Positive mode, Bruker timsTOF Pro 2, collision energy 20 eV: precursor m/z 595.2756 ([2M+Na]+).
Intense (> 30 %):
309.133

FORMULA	C15H18N4O2
